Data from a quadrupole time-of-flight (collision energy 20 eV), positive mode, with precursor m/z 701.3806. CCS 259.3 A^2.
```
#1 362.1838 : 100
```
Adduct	[2M+Na]+
Neutral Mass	339.1947
Formula	C20H25N3O2
Precursor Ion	C40H50N6NaO4+
Fragments	362.1838 C20H25N3NaO2+
